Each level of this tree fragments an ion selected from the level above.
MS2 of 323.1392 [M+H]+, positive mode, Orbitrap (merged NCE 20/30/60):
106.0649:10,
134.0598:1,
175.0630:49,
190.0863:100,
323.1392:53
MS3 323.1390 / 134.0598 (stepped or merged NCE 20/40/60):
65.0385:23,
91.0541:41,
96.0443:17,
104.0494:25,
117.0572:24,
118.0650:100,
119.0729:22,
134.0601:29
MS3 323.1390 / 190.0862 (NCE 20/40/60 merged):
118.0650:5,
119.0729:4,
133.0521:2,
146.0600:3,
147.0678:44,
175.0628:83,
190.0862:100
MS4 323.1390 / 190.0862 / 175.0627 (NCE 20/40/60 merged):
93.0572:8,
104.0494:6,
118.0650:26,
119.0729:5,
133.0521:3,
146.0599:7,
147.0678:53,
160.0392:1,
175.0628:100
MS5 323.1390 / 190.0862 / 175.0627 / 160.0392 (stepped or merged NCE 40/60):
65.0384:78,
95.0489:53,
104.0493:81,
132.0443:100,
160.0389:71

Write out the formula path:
C19H19N2O3+, minus C11H11NO2 gives C8H8NO+
C19H19N2O3+, minus C8H7NO gives C11H12NO2+, minus CH3 gives C10H9NO2+, minus CH3 gives C9H6NO2+
FORMULA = C19H18N2O3
SMILES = COc1cccc2c(=O)cc(C)n(CC(=O)Nc3ccccc3)c12
